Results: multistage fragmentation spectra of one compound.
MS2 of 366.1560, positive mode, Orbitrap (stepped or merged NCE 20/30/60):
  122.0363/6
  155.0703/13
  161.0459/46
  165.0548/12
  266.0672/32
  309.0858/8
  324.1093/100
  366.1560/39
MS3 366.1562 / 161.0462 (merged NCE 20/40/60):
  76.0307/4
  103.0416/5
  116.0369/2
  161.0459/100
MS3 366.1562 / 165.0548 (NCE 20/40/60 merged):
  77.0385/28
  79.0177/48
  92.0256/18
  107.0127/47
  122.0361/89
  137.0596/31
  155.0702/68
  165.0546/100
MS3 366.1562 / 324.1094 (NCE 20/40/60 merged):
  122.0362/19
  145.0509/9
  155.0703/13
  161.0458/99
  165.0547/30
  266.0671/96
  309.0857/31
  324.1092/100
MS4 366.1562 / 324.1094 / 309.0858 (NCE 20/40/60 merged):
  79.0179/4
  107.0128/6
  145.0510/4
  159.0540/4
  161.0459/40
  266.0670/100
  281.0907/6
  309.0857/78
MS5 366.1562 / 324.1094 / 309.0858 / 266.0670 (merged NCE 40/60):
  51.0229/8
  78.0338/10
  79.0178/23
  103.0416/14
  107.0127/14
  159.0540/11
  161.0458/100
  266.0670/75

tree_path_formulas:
C19H20N5O3+, minus C3H6 gives C16H14N5O3+, minus CH3 gives C15H11N5O3+
Selected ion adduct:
[M+H]+
Formula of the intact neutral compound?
C19H19N5O3
What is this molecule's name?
6-[5-(3,5-DIMETHOXYPHENYL)-1,2,4-OXADIAZOL-3-YL]-1-(PROPAN-2-YL)-1H-1,2,3-BENZOTRIAZOLE
Inferred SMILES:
COc1cc(OC)cc(-c2nc(-c3ccc4nnn(C(C)C)c4c3)no2)c1
